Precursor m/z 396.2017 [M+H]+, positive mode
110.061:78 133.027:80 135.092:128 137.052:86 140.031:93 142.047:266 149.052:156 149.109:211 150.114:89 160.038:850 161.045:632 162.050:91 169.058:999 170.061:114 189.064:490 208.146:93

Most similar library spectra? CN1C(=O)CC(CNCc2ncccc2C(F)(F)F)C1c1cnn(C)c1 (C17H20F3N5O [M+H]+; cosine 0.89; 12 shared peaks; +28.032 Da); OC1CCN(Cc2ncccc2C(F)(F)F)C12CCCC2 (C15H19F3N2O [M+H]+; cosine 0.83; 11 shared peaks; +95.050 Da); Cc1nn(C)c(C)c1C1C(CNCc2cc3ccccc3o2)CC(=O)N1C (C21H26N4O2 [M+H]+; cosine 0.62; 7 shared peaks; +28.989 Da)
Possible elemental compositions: C19H24F3N5O (+2.9 ppm), C16H28F3N5OS (-5.7 ppm), C14H27F2N7O2S (+7.4 ppm), C11H23F6N9 (-9.2 ppm); 64 CHNOPSFCl formulas within 10 ppm
Which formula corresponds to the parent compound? C19H24F3N5O
Deduced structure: Cc1nn(C)c(C)c1C1C(CNCc2ncccc2C(F)(F)F)CC(=O)N1C
Instrument: Bruker timsTOF Pro 2
Which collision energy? 60 eV
CCS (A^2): 190.0
